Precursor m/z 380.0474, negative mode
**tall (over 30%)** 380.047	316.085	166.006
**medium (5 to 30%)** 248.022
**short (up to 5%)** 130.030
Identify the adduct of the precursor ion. [M-H]-. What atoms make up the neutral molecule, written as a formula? C16H16ClN3O4S. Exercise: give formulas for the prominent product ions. 316.085 C16H15ClN3O2-, 248.022 C11H7ClN3O2-. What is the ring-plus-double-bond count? 10. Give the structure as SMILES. O=C(c1nn(-c2cccc(Cl)c2)cc1O)N1CC(C2CS(=O)(=O)C2)C1. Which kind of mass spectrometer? Bruker timsTOF Pro 2. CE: 20 eV. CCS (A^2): 214.2.
